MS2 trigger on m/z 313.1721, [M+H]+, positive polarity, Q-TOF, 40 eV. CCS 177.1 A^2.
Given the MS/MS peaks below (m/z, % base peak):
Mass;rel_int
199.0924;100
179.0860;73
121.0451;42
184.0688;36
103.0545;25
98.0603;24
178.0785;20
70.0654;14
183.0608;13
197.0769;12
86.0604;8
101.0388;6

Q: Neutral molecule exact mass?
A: 312.1638
Q: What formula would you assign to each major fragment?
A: 199.0924 C14H12F+, 179.0860 C14H11+, 121.0451 C8H6F+, 103.0545 C8H7+, 98.0603 C5H8NO+
Q: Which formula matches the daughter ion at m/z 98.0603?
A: C5H8NO+
Q: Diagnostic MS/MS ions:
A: 70.0654 = pyrrolinium (proline/pyrrolidine immonium)
Q: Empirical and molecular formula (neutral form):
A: C19H21FN2O
Q: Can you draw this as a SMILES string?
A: N1CCC(C(=O)NC(Cc2ccccc2)c2ccccc2F)C1
